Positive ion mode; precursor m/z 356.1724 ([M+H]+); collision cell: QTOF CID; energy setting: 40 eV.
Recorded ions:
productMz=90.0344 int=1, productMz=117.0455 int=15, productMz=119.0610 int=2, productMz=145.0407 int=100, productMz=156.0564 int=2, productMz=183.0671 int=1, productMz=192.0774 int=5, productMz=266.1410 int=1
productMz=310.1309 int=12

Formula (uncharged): C18H21N5O3. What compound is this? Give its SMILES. O(CC)C(=O)c1[nH]c(CCCC)nc1NC(=O)c1ccc2nccn2c1.
